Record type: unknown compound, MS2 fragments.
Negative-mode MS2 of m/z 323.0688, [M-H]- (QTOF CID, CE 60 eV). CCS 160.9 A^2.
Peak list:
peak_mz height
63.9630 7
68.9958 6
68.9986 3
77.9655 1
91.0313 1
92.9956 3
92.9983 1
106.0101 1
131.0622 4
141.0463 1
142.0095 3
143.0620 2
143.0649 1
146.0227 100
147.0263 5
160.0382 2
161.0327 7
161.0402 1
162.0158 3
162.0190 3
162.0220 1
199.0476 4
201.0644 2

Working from [M-H]-: M = 323.0688 + 1.0073 = 324.0761 Da.
Accurate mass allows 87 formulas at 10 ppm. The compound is C12H15F3N2O3S (+1.6 ppm, 5 rings plus double bonds).
Interpretation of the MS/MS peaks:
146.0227 C6H3F3N-, loss of C6H11NO3S
68.9958 CF3-, loss of C11H14N2O3S
63.9630 O2S-, loss of C12H14F3N2O
Candidate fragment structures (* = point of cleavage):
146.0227 *c1cccnc1C(F)(F)F
68.9958 *C(F)(F)F
It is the C12H15F3N2O3S compound drawn as CC1(NS(=O)(=O)c2cccnc2C(F)(F)F)CCOCC1.
